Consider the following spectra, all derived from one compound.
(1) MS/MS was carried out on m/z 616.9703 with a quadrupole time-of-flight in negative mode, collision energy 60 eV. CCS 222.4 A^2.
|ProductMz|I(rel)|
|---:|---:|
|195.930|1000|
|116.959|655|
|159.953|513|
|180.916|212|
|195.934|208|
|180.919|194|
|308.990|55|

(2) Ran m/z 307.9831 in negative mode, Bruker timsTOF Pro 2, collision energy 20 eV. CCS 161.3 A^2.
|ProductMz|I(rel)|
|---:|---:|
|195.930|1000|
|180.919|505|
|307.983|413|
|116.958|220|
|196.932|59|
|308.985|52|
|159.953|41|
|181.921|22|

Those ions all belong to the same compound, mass 308.9888 from 616.9703 as [2M-H]-, 308.9904 from 307.9831 as [M-H]-.
1. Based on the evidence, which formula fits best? C10H12ClNO4S2
2. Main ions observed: from the [2M-H]- precursor, 195.930 C4H3ClNO2S2-, 180.919 C4H2ClO2S2-, 159.953 C4H2NO2S2-
3. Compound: 1-(5-chlorothiophene-2-sulfonamido)cyclopentane-1-carboxylic acid
4. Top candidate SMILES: O=C(O)C1(NS(=O)(=O)c2ccc(Cl)s2)CCCC1
